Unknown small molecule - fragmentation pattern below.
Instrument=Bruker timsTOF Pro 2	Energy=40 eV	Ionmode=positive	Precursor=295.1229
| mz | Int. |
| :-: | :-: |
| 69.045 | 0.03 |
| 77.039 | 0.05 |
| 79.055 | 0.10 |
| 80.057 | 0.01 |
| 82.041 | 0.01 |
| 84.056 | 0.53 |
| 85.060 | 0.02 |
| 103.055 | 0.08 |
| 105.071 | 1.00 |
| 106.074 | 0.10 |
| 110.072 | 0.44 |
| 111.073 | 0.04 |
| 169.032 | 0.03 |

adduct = [M+H]+
neutral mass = 294.1150
precursor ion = C13H19N4O2S+
fragments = 110.072 C5H8N3+; 105.071 C8H9+; 103.055 C8H7+; 84.056 C3H6N3+; 77.039 C6H5+
diagnostic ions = 77.039 = phenyl
formula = C13H18N4O2S
rdbe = 7
groups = sulfonamide, benzene ring
smiles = c1(C)ccc(C)cc1S(=O)(=O)NC(C)c1nncn1C
name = 2,5-dimethyl-N-[1-(4-methyl-4H-1,2,4-triazol-3-yl)ethyl]benzene-1-sulfonamide
